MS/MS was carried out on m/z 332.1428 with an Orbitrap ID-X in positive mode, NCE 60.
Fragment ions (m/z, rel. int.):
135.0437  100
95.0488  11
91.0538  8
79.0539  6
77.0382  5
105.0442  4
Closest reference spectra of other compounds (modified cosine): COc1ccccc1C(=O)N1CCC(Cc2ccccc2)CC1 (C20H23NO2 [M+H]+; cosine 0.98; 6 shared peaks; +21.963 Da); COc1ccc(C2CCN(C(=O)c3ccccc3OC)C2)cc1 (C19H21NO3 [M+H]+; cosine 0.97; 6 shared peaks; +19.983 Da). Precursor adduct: [M+H]+. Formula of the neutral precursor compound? C17H21N3O2S. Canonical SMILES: CCc1nnc(C2CCN(C(=O)c3ccccc3OC)CC2)s1.
